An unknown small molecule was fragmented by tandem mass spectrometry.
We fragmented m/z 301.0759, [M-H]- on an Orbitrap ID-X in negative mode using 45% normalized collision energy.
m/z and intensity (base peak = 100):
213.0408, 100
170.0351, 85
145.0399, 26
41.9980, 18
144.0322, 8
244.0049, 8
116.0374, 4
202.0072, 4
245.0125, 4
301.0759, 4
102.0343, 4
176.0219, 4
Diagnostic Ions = 41.9980 = cyanate
Formula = C14H14N4O2S
Rdbe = 10
Smiles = CCCCSc1nc(=O)c2nc3ccccc3c(=O)n2[nH]1
